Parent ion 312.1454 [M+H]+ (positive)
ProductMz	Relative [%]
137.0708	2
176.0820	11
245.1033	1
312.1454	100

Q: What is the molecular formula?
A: C16H17N5O2
Q: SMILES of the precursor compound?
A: O=C(Nc1cnc(CC2CC2)nc1)c1cc(=O)[nH]c(C2CC2)n1
Q: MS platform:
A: Orbitrap ID-X
Q: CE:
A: NCE 15%
